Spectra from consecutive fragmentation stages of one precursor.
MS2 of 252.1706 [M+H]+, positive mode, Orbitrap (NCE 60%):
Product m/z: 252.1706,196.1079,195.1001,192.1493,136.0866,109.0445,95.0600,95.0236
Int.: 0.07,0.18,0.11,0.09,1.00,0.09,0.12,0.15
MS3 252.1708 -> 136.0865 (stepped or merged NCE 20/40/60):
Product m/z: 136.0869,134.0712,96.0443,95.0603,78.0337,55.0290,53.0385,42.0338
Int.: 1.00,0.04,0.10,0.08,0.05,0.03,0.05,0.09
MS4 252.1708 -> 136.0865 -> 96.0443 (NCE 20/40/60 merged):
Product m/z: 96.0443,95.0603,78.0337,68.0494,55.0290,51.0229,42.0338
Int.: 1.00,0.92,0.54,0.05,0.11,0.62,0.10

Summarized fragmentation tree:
C13H22N3O2+ -(C6H12O2)-> C7H10N3+
{"formula": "C13H21N3O2", "smiles": "COC(=O)C1CCn2c(nnc2CC(C)(C)C)C1"}
